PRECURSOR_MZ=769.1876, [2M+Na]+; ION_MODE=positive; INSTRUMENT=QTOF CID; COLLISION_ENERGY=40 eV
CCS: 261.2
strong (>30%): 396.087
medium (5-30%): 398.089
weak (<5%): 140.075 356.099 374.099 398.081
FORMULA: C19H19NO5S
SMILES: c1c(C(=O)NC2CC(C(=O)O)C2)cccc1S(=O)(=O)Cc1ccccc1
